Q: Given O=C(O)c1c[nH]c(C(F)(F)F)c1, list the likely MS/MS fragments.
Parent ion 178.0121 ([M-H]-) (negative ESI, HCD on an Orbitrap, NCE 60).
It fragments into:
134.022; 100 = C5H3F3N-
74.003; 52 = C5N-
94.009; 33 = C5HFN-
64.019; 25 = C4H2N-
50.003; 14
68.995; 11 = CF3-
